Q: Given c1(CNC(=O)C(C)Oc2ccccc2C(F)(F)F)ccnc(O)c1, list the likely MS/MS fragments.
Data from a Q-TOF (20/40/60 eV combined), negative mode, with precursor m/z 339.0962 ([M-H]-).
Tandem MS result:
big peaks, 30-100%:
161.0219
mid-size peaks, 5-30%:
121.0409; 177.0666; 339.0962
small peaks, 0-5%:
94.0299; 267.0725
